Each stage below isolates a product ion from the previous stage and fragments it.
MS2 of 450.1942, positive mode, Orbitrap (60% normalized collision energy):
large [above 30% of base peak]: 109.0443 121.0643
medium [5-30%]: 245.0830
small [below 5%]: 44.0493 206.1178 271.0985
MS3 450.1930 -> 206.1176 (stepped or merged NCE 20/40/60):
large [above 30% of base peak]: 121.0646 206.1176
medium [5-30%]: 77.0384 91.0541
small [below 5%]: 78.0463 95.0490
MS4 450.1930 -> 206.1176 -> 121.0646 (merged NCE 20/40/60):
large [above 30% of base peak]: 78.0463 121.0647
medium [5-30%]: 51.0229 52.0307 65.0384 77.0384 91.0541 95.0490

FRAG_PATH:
C24H25FN5O3+ -(C12H9FN4O)-> C12H16NO2+ -(C4H7NO)-> C8H9O+
1. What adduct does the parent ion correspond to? [M+H]+
2. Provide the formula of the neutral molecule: C24H24FN5O3
3. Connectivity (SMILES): COc1ccc(CCC(=O)NCCn2ncc3c(=O)n(Cc4ccccc4F)cnc32)cc1
